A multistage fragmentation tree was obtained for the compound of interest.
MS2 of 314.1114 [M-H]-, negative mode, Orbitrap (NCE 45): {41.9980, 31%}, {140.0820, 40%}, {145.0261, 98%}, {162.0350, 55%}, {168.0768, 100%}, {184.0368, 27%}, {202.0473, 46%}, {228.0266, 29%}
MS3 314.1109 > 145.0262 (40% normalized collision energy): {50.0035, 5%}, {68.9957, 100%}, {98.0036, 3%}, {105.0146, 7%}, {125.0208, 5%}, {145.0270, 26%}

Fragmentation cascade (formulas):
C14H15F3N3O2- -(C7H11N3O2)-> C7H4F3-
Q: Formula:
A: C14H16F3N3O2
Q: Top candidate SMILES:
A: O=C(CNC(=O)c1cccc(C(F)(F)F)c1)NC1CCNC1
